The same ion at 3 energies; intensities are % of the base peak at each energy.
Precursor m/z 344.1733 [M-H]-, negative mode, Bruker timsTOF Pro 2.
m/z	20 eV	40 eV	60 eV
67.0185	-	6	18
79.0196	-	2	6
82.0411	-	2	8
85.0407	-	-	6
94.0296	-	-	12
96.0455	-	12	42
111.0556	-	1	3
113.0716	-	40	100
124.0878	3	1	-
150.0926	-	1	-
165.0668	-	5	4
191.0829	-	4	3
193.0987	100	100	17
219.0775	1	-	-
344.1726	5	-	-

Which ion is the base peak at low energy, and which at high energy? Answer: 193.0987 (C10H13N2O2-) and 113.0716 (C5H9N2O-), respectively.
{"fragments": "193.0987 C10H13N2O2-; 113.0716 C5H9N2O-; 96.0455 C5H6NO-; 94.0296 C5H4NO-; 67.0185 C4H3O-", "formula": "C17H23N5O3", "smiles": "CCCn1nccc1NC(=O)N1CCCC1C(=O)NCc1ccco1"}
